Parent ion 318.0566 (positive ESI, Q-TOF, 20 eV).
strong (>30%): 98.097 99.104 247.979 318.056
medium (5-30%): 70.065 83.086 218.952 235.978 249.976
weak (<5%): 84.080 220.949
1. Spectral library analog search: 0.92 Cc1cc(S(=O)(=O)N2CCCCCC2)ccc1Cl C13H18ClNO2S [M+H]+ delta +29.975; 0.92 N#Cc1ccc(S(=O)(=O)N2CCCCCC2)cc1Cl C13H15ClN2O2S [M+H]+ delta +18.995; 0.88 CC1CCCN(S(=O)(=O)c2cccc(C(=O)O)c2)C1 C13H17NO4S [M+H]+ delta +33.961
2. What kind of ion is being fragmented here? [M+H]+
3. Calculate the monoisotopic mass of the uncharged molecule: 317.0489
4. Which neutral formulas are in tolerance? C12H8FN7OS (-0.6 ppm), C13H16ClNO4S (+1.5 ppm), C14H12ClN5S (-2.7 ppm), C8H16FN3O5S2 (-7.0 ppm), C12H11N7S2 (-7.6 ppm); 74 CHNOPSFCl formulas within 10 ppm
5. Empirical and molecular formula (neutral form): C13H16ClNO4S
6. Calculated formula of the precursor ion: C13H17ClNO4S+
7. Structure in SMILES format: O=C(O)c1ccc(Cl)c(S(=O)(=O)N2CCCCCC2)c1
